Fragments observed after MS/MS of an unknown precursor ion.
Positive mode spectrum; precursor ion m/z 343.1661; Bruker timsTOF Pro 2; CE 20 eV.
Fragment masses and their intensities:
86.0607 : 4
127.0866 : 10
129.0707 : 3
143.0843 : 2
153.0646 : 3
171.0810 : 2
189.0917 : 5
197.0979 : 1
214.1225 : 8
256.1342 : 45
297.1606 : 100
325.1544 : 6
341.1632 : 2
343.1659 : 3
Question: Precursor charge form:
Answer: [M+H]+
Question: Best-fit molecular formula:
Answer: C19H22N2O4
Question: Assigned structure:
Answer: C1CCC(CC(=O)N(C)c2c(C)noc2C)(C(=O)O)c2ccccc21
